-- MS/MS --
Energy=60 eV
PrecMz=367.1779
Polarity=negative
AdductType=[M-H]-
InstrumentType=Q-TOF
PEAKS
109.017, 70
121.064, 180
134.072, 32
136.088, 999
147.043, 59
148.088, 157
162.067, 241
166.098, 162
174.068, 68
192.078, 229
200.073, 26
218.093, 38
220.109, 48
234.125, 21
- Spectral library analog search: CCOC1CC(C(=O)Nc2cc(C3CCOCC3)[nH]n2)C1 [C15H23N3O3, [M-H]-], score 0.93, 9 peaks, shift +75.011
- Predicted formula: C20H24N4O3
- Major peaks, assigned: 220.109 C11H14N3O2-; 218.093 C11H12N3O2-; 192.078 C9H10N3O2-; 174.068 C9H8N3O-; 166.098 C8H12N3O-; 162.067 C8H8N3O-; 148.088 C8H10N3-; 136.088 C7H10N3-
- Structural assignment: O=C(Nc1cc(C2CCOCC2)[nH]n1)C1CC(=O)N(Cc2ccccc2)C1
